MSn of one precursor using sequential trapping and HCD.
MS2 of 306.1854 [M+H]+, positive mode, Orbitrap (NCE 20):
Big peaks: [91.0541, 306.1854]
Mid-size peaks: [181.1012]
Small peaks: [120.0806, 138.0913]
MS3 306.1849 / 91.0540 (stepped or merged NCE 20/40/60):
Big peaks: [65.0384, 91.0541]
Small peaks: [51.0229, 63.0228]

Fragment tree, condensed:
C21H24NO+, minus C14H17NO gives C7H7+
1. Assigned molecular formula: C21H23NO
2. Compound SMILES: O=C(C1CC=CCC1)N(Cc1ccccc1)Cc1ccccc1
